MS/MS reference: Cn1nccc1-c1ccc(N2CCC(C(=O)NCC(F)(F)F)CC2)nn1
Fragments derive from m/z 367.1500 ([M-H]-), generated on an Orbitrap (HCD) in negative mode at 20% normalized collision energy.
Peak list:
- +++ (over 30%): 367.1496 [C16H18F3N6O-]
- ++ (5 to 30%): 174.0779 [C8H8N5-] / 192.0636 / 268.1198 [C14H14N5O-] / 347.1437 [C16H17F2N6O-]
